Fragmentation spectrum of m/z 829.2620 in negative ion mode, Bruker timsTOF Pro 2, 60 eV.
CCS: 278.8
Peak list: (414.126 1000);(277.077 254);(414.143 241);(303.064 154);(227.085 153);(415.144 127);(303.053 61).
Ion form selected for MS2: [2M-H]-
Monoisotopic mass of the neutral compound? 415.1344
Determine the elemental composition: C21H19F2N3O4
Structure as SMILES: c1cc(NC(=O)Cc2c(C)noc2C)cc(C(=O)Nc2cccc(OC(F)F)c2)c1
What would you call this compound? N-[3-(difluoromethoxy)phenyl]-3-[2-(3,5-dimethyl-1,2-oxazol-4-yl)acetamido]benzamide
